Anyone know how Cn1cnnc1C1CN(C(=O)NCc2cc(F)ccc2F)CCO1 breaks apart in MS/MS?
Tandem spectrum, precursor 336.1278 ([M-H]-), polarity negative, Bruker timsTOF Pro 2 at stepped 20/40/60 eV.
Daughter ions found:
Low abundance, up to 5%: 68.0149,108.0556 | Less abundant, 5 to 30%: 82.0427,167.0903,167.0966 | Abundant, over 30%: 84.0455,167.0936
Ion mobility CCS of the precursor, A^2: 177.8
